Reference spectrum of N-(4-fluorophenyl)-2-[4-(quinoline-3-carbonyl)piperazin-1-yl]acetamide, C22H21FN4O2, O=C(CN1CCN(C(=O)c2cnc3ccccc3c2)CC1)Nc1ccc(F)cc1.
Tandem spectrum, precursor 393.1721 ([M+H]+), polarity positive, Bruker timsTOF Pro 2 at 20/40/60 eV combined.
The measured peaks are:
# Abundant (above 30% of base peak)
128.0503 / 156.0454 / 158.0609 / 254.1296 / 393.1733 [C22H22FN4O2+]
# Less abundant (5-30%)
99.0926 [C5H11N2+] / 101.0393 / 130.0660 / 236.1201 [C12H15FN3O+] / 300.1153
# Low abundance (below 5%)
97.0768 [C5H9N2+] / 199.0879 / 225.1032 / 288.1151
